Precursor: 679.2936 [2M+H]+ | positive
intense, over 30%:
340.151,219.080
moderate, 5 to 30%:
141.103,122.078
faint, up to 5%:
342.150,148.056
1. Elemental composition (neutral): C13H23F2N3O3S
2. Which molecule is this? N-{[1-(4,4-difluoropiperidine-1-carbonyl)piperidin-2-yl]methyl}methanesulfonamide
3. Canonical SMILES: CS(=O)(=O)NCC1CCCCN1C(=O)N1CCC(F)(F)CC1
4. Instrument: Bruker timsTOF Pro 2
5. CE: 40 eV
6. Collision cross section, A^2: 232.3
